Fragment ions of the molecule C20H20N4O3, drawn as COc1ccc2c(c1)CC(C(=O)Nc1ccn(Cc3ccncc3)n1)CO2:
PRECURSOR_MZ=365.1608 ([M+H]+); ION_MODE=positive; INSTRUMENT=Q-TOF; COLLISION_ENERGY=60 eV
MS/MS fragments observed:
large [> 30 %]: [77.0392 / 79.0550 / 92.0504 / 93.0577 / 96.0562 / 103.0550 / 105.0707 / 131.0624 / 135.0815 / 158.0726 / 175.0990 / 211.0987]
CCS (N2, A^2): 177.3
